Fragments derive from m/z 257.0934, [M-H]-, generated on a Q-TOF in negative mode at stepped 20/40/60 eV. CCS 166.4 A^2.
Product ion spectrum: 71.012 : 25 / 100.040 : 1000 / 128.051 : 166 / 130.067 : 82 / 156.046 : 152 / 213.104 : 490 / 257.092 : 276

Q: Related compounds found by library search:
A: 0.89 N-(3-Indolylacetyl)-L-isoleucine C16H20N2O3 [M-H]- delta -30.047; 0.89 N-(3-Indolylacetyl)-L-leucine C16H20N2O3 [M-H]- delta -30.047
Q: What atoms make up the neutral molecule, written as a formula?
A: C14H14N2O3
Q: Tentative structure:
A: O=C(O)C1CN(C(=O)Cc2c[nH]c3ccccc23)C1
